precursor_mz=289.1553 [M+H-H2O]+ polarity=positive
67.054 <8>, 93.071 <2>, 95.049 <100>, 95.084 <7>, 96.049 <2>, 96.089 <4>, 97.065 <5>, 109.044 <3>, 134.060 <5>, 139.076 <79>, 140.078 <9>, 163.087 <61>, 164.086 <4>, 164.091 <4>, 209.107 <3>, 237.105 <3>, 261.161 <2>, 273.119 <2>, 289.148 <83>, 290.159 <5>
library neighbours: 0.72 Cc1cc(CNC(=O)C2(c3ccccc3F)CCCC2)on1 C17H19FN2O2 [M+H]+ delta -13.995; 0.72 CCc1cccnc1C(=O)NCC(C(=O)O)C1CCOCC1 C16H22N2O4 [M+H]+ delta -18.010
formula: C16H22N2O4
precursor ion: C16H21N2O3+
fragments: 163.087 C9H11N2O+, 139.076 C8H11O2+, 95.049 C6H7O+
smiles: O=C(O)C(CNC(=O)c1cc(CC)ccn1)C1CCOCC1
instrument: Bruker timsTOF Pro 2
collision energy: 20 eV
ccs: 170.2
